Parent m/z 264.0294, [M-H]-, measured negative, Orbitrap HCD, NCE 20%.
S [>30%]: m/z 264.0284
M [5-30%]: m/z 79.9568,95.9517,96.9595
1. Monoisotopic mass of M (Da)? 265.0369
2. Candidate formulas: C7H11N3O6S (-0.7 ppm), C10H7F4NO3 (+1.8 ppm), C7H12Cl2F3N3 (+2.4 ppm), C7H8F5NO4 (-2.5 ppm), C8H12FN3O2S2 (+4.5 ppm); 18 CHNOPSFCl formulas within 5 ppm
3. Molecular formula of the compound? C7H11N3O6S
4. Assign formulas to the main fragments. 96.9595 HO4S-, 95.9517 O4S-, 79.9568 O3S-
5. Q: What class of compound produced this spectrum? Carboxylic acids and derivatives / Amino acids, peptides, and analogues
6. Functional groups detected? amide, urea, piperidine
7. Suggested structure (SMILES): NC(=O)C1CCC2CN1C(=O)N2OS(=O)(=O)O
8. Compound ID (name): Avibactam
